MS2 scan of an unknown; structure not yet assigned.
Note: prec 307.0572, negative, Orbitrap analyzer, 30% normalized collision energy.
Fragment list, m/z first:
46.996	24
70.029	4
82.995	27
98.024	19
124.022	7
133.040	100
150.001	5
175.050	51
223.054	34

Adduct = [M-H]-
Neutral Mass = 308.0653
Precursor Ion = C14H15N2O2S2-
Fragments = 223.054 C10H11N2O2S-, 175.050 C9H7N2O2-, 133.040 C7H5N2O-, 82.995 C4H3S-, 46.996 CH3S-
Formula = C14H16N2O2S2
Rdbe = 8
Groups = amide, alcohol, thioether, pyridine, thiophene
Smiles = CSc1ncccc1C(=O)NCC(C)(O)c1cccs1
